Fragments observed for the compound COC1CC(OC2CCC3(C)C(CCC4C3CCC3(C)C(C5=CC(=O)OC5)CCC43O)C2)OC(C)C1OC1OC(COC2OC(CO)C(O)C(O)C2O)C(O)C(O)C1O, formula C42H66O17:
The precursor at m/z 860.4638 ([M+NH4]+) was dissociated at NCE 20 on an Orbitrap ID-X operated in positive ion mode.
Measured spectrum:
95.0489 229 (C6H7O+); 113.0596 999 (C6H9O2+); 145.0496 238 (C6H9O4+); 145.0858 328 (C7H13O3+); 163.0602 158 (C6H11O5+); 189.0760 76 (C8H13O5+); 257.1021 130 (C12H17O6+); 275.1132 100 (C12H19O7+); 325.1134 306 (C12H21O10+); 339.2326 121 (C23H31O2+); 357.2430 266 (C23H33O3+); 375.2538 475 (C23H35O4+)
